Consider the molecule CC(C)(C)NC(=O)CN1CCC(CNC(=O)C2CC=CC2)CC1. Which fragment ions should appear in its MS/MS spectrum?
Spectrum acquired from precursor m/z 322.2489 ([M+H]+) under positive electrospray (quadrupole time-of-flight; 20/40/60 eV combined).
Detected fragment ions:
67.0548	12
82.0655	4
84.0813	9
95.0496	3
96.0812	4
98.0971	2
108.0821	2
110.0973	47
127.1241	7
155.1187	10
178.1235	8
211.1811	3
221.1656	72
266.1872	6
322.2495	100
